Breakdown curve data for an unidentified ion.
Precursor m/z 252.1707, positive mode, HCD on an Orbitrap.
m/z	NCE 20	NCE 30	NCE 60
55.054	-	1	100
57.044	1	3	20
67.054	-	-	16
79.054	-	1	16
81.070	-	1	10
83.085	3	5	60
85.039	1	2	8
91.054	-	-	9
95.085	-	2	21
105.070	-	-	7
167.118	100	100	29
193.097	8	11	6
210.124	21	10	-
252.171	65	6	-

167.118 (C9H15N2O+) rules the low-energy spectrum, and 55.054 (C4H7+) rules the high-energy one.
{"adduct": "[M+H]+", "fragments": "210.124 C10H16N3O2+, 193.097 C10H13N2O2+, 167.118 C9H15N2O+, 83.085 C6H11+, 67.054 C5H7+, 57.044 C2H5N2+, 55.054 C4H7+", "formula": "C13H21N3O2", "smiles": "C1CCC(C)(c2cc(NC(=O)NC(C)C)no2)C1"}
